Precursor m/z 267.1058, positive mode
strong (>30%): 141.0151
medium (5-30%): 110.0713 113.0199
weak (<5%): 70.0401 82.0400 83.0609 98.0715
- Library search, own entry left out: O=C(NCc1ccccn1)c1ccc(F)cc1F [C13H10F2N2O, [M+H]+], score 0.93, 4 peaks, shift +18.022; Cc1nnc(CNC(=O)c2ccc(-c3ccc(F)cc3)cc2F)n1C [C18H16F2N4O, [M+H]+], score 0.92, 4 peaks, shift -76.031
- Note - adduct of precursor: [M+H]+
- Which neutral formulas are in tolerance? C9H13F3N4O2 (-2.0 ppm), C12H12F2N4O (+2.3 ppm), C6H14F4N4O3 (-6.3 ppm), C8H19N4O2PS (+7.1 ppm), C11H22O3S2 (-9.4 ppm); 19 CHNOPSFCl formulas within 10 ppm
- Elemental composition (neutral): C12H12F2N4O
- formula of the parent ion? C12H13F2N4O+
- Any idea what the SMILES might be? Fc1ccc(F)c(C(=O)NCc2nncn2CC)c1
- Which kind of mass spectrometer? Bruker timsTOF Pro 2
- CE: 40 eV
- Collision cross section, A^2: 157.8
